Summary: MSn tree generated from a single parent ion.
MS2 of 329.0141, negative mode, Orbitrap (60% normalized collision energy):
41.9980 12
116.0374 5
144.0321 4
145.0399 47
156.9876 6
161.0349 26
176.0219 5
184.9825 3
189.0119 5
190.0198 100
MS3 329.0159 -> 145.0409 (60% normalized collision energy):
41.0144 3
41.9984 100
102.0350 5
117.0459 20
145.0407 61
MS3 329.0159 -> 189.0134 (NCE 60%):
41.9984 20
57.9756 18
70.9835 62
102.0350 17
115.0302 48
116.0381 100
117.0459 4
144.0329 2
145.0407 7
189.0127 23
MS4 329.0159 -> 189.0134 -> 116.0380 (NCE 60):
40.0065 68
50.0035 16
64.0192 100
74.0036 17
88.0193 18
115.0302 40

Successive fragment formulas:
C16H10ClN2O2S- -(C8H5ClOS)-> C8H5N2O-
C16H10ClN2O2S- -(C7H5ClO)-> C9H5N2OS- -(C2HOS)-> C7H4N2-
PRECURSOR_TYPE: [M-H]-. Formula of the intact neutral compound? C16H11ClN2O2S. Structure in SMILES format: O=C(CSc1nc(=O)c2ccccc2[nH]1)c1ccc(Cl)cc1.
